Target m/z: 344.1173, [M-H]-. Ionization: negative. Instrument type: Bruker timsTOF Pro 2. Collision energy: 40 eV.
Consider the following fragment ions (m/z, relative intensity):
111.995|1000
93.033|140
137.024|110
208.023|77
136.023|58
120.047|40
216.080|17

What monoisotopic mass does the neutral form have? 345.1244
Formula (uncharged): C18H20ClN3O2
Product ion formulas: 120.047 C7H6NO-; 111.995 C5H3ClN-; 93.033 C6H5O-
Propose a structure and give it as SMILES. c1ccc(N2CCC(CNC(=O)c3ccncc3Cl)C2)c(OC)c1
Title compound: 3-chloro-N-{[1-(2-methoxyphenyl)pyrrolidin-3-yl]methyl}pyridine-4-carboxamide
